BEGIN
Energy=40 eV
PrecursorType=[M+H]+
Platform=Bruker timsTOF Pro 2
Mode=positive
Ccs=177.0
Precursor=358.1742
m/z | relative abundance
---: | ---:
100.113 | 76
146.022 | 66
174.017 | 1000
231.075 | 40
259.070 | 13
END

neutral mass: 357.1664
precursor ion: C17H23F3N3O2+
fragments: 174.017 C7H3F3NO+, 146.022 C6H3F3N+, 100.113 C6H14N+
formula: C17H22F3N3O2
rdbe: 7
groups: amide, pyridine, trifluoromethyl
smiles: C1CCCCN(C(=O)CN(CC)C(=O)c2cccnc2C(F)(F)F)C1
